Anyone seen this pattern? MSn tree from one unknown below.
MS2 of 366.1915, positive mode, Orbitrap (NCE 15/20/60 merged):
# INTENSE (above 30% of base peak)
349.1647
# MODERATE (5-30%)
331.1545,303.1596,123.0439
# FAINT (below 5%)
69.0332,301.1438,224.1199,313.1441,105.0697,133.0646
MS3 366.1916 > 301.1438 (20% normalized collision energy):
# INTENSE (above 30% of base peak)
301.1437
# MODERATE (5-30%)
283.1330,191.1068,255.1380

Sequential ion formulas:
C19H28NO6+ -(CH7NO2)-> C18H21O4+
So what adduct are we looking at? [M+NH4]+
Assigned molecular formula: C19H24O6
Class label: Steroids and steroid derivatives / Steroid lactones
Structural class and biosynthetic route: Terpenoids / Triterpenoids
Give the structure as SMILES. CC1=CC(=O)C(O)C2(C)C1CC(=O)C1(C)C3C(=O)OC(C3C)C(O)C12
So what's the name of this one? Eurycomalactone
Which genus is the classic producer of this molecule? Eurycoma
